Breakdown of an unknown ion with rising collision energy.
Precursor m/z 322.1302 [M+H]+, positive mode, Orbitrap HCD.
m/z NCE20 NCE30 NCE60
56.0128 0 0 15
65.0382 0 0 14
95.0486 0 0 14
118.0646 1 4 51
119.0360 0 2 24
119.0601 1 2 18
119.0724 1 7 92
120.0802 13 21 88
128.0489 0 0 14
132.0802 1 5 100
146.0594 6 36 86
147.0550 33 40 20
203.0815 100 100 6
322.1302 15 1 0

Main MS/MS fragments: 146.0594 C9H8NO+, 132.0802 C9H10N+, 128.0489 C9H6N+, 120.0802 C8H10N+, 119.0724 C8H9N+, 118.0646 C8H8N+, 56.0128 C2H2NO+. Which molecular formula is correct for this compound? C17H15N5O2. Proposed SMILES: O=C(Cn1nnn(-c2ccccc2)c1=O)N1CCc2ccccc21.
